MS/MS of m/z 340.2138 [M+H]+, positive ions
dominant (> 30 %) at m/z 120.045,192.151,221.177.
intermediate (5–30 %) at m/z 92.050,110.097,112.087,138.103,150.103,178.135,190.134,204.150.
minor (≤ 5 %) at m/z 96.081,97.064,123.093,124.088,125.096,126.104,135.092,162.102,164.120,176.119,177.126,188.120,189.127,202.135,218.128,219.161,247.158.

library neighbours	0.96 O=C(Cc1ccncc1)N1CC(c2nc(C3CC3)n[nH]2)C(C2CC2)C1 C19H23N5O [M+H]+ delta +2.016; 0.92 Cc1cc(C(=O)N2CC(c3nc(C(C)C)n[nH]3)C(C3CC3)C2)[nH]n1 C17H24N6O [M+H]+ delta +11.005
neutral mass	339.2059
candidate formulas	C16H26FN5O2 (-1.6 ppm), C19H25N5O (+1.8 ppm), C11H29N7O3S (+3.7 ppm); 22 CHNOPSFCl formulas within 10 ppm
formula	C19H25N5O
precursor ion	C19H26N5O+
smiles	CC(C)c1n[nH]c(C2CN(C(=O)Cc3ccncc3)CC2C2CC2)n1
name	1-[(3R,4R)-3-cyclopropyl-4-[3-(propan-2-yl)-1H-1,2,4-triazol-5-yl]pyrrolidin-1-yl]-2-(pyridin-4-yl)ethan-1-one
instrument	Bruker timsTOF Pro 2
collision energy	40 eV
ccs	198.0
